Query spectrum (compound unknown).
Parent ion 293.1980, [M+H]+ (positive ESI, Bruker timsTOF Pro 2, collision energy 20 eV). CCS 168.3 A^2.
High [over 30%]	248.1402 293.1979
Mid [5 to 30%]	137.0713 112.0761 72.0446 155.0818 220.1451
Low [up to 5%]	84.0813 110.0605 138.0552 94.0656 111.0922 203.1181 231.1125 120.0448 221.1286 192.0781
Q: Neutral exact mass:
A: 292.1899
Q: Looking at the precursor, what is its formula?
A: C15H25N4O2+
Q: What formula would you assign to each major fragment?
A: 248.1402 C13H18N3O2+, 220.1451 C12H18N3O+, 137.0713 C7H9N2O+, 112.0761 C6H10NO+, 84.0813 C5H10N+, 72.0446 C3H6NO+
Q: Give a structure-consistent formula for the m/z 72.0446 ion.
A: C3H6NO+
Q: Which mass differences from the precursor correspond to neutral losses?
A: C2H7N (dimethylamine or ethylamine) to 248.1402
Q: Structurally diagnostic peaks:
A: 84.0813 = tetrahydropyridinium (piperidine type)
Q: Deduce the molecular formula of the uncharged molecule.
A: C15H24N4O2
Q: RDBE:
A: 6
Q: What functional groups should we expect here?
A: urea, piperidine
Q: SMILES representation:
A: CN(C)C(=O)N1CCC(c2nc(C3CC3(C)C)no2)CC1
